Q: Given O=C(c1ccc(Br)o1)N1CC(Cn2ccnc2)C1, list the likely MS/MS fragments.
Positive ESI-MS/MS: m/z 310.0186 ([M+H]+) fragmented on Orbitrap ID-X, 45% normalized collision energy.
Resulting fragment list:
# peak_mz	Int.	annotation
69.0444	7	C3H5N2+
81.0444	5	C4H5N2+
106.0523	3	C6H6N2+
109.0758	10	C6H9N2+
119.0602	2	C7H7N2+
121.0758	10	C7H9N2+
172.9234	100	C5H2BrO2+
